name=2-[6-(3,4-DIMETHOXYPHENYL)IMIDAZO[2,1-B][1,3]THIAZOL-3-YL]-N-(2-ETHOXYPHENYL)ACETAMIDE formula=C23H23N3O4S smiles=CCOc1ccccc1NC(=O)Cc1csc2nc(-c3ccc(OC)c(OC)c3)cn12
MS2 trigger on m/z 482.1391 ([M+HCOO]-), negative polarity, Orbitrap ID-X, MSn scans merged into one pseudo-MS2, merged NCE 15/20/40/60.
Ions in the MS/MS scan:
436.133 (rel. int. 232) 273.070 (rel. int. 463) 258.046 (rel. int. 57) 234.046 (rel. int. 828) 219.023 (rel. int. 999) 204.000 (rel. int. 215) 176.005 (rel. int. 49) 148.040 (rel. int. 125) 133.017 (rel. int. 106) 57.976 (rel. int. 67)
